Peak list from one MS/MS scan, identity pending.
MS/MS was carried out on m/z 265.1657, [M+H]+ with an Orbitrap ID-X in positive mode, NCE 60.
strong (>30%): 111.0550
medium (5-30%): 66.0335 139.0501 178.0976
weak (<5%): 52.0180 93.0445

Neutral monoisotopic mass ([M+H]+): 265.1657 - 1.0073 = 264.1584 Da
4 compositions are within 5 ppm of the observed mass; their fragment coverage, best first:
C13H20N4O2 -0.8 ppm, 100%
C8H21ClN8 +2.5 ppm, 18%
C13H28OS2 +1.0 ppm, 0%
C12H24O6 +4.3 ppm, 0%
No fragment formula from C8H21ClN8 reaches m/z 111.0550, yet C13H20N4O2 explains it as C5H7N2O+.
On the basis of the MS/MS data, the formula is C13H20N4O2 (-0.8 ppm; 6 rings and double bonds).
Given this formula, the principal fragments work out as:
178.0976 C9H12N3O+, loss of morpholine (C4H9NO)
111.0550 C5H7N2O+, loss of C8H14N2O
93.0445 C5H5N2+, loss of C8H16N2O2
66.0335 C4H4N+, loss of C9H17N3O2
52.0180 C3H2N+, loss of C10H19N3O2
Substructure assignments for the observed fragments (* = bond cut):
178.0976 *CCN(C)C(=O)c1cnc(C)cn1
93.0445 *c1cnc(C)cn1
With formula C13H20N4O2, the structure that explains the spectrum is Cc1cnc(C(=O)N(C)CCN2CCOCC2)cn1.
